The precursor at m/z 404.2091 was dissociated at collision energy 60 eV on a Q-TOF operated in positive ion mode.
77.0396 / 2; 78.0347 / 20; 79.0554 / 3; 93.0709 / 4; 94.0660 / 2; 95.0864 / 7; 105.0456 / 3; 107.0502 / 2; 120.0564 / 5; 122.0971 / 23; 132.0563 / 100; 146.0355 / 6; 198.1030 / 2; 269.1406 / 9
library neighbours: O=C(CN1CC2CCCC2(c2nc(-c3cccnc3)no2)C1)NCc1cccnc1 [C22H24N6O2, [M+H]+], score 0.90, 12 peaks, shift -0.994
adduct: [M+H]+
neutral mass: 403.2008
formula: C23H25N5O2
fragments: 269.1406 C15H17N4O+; 132.0563 C7H6N3+; 122.0971 C8H12N+; 95.0864 C7H11+; 78.0347 C5H4N+
smiles: O=C(CCN1CC2CCCC2(c2nc(-c3cccnc3)no2)C1)Nc1ccccc1
